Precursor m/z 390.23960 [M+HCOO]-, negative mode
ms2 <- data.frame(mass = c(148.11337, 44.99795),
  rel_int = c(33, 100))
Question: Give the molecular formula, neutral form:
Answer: C20H31N3O2
Question: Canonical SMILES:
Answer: CC(C)(C)c1ccc(NC(=O)NCC2(N3CCOCC3)CCC2)cc1
Question: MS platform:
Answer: Orbitrap ID-X
Question: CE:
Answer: NCE 60%
